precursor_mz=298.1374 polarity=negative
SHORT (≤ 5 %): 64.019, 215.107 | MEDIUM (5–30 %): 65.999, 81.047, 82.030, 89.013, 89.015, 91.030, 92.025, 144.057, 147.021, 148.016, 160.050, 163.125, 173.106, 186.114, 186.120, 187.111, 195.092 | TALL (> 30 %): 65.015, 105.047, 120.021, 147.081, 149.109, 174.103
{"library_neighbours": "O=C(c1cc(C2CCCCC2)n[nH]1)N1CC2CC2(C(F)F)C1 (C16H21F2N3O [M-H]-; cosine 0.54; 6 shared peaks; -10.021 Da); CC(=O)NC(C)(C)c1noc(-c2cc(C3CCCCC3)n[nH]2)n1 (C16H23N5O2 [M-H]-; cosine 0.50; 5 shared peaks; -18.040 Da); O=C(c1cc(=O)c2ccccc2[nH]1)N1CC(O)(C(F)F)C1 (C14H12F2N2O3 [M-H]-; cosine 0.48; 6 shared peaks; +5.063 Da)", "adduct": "[M-H]-", "neutral_mass": "299.1445", "formula": "C14H19F2N3O2", "precursor_ion": "C14H18F2N3O2-", "fragments": "174.103 C10H12N3-; 149.109 C9H13N2-; 120.021 C5H2N3O-; 91.030 C5H3N2-; 82.030 C4H4NO-", "smiles": "C(F)(F)C1(O)CN(C(=O)c2cc(C3CCCCC3)n[nH]2)C1", "instrument": "Bruker timsTOF Pro 2", "collision_energy": "60 eV", "ccs": "173.2"}
